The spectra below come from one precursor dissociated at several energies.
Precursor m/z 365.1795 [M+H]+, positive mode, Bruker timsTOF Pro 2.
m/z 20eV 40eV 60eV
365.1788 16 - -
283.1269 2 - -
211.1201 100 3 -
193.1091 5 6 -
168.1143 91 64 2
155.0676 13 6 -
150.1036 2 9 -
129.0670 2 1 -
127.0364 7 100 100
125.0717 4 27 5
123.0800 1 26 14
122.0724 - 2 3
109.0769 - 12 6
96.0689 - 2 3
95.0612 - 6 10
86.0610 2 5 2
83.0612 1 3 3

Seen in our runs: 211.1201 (C9H15N4O2+) tops the low-energy scan, 127.0364 (C7H5F2+) tops the high-energy scan.
Fragments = 211.1201 C9H15N4O2+, 155.0676 C9H9F2+, 127.0364 C7H5F2+
Formula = C18H22F2N4O2
Smiles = CCC(NC(=O)N1CCOC(c2cnn(C)c2)C1)c1ccc(F)cc1F
